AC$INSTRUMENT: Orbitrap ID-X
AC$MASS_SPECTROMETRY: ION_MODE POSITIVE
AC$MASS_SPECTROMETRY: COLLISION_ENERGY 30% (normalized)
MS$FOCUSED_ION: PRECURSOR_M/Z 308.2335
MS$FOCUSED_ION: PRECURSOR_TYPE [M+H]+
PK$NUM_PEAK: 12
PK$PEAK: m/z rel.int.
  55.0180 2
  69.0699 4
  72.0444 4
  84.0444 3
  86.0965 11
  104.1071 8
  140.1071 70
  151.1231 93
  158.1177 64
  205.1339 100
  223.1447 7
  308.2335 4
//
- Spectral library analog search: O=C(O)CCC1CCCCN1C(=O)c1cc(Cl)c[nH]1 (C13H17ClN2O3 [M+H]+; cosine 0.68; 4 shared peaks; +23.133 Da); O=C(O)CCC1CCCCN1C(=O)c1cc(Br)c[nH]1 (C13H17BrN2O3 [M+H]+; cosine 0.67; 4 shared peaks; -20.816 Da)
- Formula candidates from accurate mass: C17H29N3O2 (+0.8 ppm), C14H30FN3O3 (-2.9 ppm), C12H30ClN7 (+3.6 ppm); 5 CHNOPSFCl formulas within 5 ppm
- What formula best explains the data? C17H29N3O2
- Determine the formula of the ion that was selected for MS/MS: C17H30N3O2+
- Assign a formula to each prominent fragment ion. 205.1339 C12H17N2O+, 151.1231 C9H15N2+, 140.1071 C8H14NO+
- Which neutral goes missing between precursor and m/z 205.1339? C5H13NO
- How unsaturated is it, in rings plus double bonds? 5
- Which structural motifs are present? amide; alcohol; pyrazole
- Molecular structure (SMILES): C=C(C)Cc1c(C)nn(CCC(=O)NC(CO)C(C)C)c1C
